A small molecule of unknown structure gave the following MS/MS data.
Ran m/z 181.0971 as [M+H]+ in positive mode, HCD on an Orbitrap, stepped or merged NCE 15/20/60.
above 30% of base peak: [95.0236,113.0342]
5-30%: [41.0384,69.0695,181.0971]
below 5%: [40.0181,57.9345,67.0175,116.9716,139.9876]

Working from [M+H]+: M = 181.0971 - 1.0073 = 180.0898 Da.
Neutral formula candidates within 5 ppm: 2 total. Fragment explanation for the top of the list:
C9H12N2O2 -0.3 ppm, 97%
C4H13ClN6 +4.5 ppm, 3%
Checked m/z 113.0342 again - fits C4H5N2O2+ under C9H12N2O2, nothing fits under C4H13ClN6.
C9H12N2O2 accounts for the largest share of fragment intensity and is selected (-0.3 ppm, RDBE 5).
Annotated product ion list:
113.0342 C4H5N2O2+, loss of C5H8
95.0236 C4H3N2O+, loss of C5H10O
69.0695 C5H9+, loss of C4H4N2O2
41.0384 C3H5+, loss of C6H8N2O2
Correct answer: O=C(O)c1ccnn1C1CCCC1 with formula C9H12N2O2
